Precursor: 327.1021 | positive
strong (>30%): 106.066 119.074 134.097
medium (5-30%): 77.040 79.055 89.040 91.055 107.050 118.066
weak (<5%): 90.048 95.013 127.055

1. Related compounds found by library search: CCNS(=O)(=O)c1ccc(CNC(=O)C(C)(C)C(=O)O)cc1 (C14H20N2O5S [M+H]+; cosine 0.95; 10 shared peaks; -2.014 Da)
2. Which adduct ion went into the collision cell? [M+H]+
3. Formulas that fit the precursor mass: C14H18N2O5S (+3.6 ppm), C10H9F3N10 (-4.8 ppm), C10H20FN4O3PS (-9.1 ppm); 75 CHNOPSFCl formulas within 10 ppm
4. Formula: C14H18N2O5S
5. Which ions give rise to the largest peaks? 106.066 C7H8N+, 89.040 C7H5+, 77.040 C6H5+
6. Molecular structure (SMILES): CCNS(=O)(=O)c1ccc(CNC(=O)C2(C(=O)O)CC2)cc1
7. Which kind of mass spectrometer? Bruker timsTOF Pro 2
8. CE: 60 eV
9. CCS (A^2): 183.4
